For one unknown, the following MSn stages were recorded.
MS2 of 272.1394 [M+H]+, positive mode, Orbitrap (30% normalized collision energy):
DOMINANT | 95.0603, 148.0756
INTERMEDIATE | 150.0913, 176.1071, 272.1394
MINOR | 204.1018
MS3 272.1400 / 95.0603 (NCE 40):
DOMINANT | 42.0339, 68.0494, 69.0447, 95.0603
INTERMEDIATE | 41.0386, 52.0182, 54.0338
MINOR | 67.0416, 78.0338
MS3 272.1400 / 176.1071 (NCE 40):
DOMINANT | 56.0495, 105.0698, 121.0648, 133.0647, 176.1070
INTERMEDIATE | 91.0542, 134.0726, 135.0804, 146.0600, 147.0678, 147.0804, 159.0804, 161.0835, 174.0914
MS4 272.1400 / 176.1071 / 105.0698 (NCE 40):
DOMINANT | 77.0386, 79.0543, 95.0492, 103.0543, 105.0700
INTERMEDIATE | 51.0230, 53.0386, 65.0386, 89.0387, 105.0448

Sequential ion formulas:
C15H18N3O2+, minus C10H11NO2 gives C5H7N2+
C15H18N3O2+, minus C4H4N2O gives C11H14NO+, minus C3H5NO gives C8H9+
Formula	C15H17N3O2
Smiles	CC(C(=O)N1CCc2ccc(O)cc2C1)n1cccn1
